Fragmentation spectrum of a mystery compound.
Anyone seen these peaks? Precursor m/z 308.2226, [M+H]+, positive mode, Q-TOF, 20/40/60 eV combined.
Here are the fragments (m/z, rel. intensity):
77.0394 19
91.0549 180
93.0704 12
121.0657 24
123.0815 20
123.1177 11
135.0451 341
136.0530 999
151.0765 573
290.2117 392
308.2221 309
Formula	C18H29NO3
Smiles	COc1cccc(CNC2CCC(O)(C(C)C)CC2)c1OC
